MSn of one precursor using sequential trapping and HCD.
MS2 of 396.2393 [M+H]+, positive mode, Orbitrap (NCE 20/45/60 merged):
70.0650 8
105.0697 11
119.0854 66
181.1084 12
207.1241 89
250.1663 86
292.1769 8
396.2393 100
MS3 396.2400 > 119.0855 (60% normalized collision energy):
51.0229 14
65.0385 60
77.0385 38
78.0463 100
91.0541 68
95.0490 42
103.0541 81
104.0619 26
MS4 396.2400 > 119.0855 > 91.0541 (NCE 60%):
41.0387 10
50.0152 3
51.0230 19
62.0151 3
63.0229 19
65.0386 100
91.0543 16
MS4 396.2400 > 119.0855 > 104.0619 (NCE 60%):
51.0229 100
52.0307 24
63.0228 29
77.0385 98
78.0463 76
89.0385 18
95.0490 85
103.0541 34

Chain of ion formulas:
C22H30N5O2+ -(C13H19N5O2)-> C9H11+ -(C2H4)-> C7H7+
C22H30N5O2+ -(C13H19N5O2)-> C9H11+ -(CH3)-> C8H8+
1. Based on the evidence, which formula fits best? C22H29N5O2
2. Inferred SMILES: CCc1cccc(CC(=O)N2CCN(c3cc(N4CCOCC4)ncn3)CC2)c1
3. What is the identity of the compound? 2-(3-ethylphenyl)-1-{4-[6-(morpholin-4-yl)pyrimidin-4-yl]piperazin-1-yl}ethan-1-one
